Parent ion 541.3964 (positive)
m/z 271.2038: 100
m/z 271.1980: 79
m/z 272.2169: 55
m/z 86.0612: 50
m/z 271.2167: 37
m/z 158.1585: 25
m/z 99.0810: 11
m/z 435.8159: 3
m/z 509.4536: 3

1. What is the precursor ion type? [2M+H]+
2. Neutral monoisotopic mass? 270.1943
3. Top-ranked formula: C14H26N2O3
4. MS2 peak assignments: 99.0810 C6H11O+, 86.0612 C4H8NO+
5. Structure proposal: CCC1(CC)C(NC(=O)C2COCCN2)CC1OC
6. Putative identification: N-(2,2-diethyl-3-methoxycyclobutyl)morpholine-3-carboxamide
7. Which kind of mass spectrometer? Bruker timsTOF Pro 2
8. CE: 40 eV
9. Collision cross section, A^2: 236.3
